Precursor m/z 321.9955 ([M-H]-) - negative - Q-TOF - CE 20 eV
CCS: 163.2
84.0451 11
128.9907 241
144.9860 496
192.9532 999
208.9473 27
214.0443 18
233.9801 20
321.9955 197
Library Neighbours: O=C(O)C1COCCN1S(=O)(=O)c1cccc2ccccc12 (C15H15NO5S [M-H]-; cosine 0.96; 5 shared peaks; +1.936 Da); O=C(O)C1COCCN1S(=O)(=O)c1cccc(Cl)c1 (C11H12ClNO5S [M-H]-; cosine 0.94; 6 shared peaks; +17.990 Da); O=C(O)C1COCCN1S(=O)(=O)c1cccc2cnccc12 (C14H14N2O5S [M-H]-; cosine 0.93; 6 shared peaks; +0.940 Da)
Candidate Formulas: C11H11ClFNO5S (-0.8 ppm), C7H9F3NO8P (+3.1 ppm), C13H10NO5PS (+3.2 ppm), C6H15Cl2N5O2S2 (-5.1 ppm); 81 CHNOPSFCl formulas within 10 ppm
Formula: C11H11ClFNO5S
Fragments: 192.9532 C6H3ClFO2S-; 128.9907 C6H3ClF-
Groups: carboxylic acid, sulfonamide, benzene ring, morpholine, aryl fluoride, aryl chloride
Smiles: O=C(O)C1COCCN1S(=O)(=O)c1cc(F)cc(Cl)c1
